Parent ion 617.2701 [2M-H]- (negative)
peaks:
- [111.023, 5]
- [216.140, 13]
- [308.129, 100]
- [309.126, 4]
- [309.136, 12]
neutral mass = 309.1376
formula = C16H20FNO4
name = 2-{1-[2-(2-fluorophenoxy)acetyl]azepan-4-yl}acetic acid
smiles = c1ccc(OCC(=O)N2CCCC(CC(=O)O)CC2)c(F)c1
instrument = Bruker timsTOF Pro 2
collision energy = 40 eV
ccs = 238.7
